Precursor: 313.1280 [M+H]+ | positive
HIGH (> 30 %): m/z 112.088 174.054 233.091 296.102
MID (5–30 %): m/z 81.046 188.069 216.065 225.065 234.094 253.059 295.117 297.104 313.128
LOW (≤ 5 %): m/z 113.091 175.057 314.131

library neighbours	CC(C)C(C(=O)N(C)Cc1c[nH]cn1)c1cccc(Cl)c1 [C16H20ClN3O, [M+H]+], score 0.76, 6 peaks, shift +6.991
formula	C14H15F3N4O
smiles	CN(Cc1c[nH]cn1)C(=O)C(N)c1cccc(C(F)(F)F)c1
instrument	Bruker timsTOF Pro 2
collision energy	20 eV
ccs	168.1
